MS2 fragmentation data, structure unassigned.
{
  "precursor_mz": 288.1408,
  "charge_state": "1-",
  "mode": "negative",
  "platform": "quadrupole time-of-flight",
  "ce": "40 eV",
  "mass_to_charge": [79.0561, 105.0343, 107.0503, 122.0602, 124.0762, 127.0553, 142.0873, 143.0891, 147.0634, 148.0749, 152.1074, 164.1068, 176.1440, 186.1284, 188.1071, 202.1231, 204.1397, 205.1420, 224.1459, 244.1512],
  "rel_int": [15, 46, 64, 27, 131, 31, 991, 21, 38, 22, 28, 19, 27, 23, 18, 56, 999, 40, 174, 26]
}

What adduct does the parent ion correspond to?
[M-H]-
Anyone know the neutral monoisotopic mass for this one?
289.1489
Formula, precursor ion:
C14H20F2NO3-
Identify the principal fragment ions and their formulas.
224.1459 C13H19FNO-; 204.1397 C13H18NO-; 142.0873 C7H12NO2-
What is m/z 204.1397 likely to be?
C13H18NO-
From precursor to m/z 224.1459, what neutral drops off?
CHFO2
What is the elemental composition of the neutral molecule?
C14H21F2NO3
Degrees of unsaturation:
4
What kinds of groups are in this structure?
carboxylic acid, amide, piperidine
Compound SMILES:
CC1CCCN(C(=O)C2CCC(F)(F)CC2)C1C(=O)O
